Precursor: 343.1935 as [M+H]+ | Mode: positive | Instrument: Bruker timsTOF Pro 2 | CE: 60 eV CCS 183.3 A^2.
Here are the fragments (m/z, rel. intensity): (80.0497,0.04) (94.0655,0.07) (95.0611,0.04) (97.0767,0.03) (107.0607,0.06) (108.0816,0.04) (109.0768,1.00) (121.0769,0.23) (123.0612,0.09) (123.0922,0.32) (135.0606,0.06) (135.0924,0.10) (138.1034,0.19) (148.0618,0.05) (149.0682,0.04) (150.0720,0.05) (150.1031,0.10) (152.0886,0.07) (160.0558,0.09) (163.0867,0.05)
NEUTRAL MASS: 342.1856
PRECURSOR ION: C19H24FN4O+
FORMULA: C19H23FN4O
RDBE: 10
SMILES: Cc1c(C2CNCC2C(=O)N2CCc3cc(F)ccc3C2)cnn1C
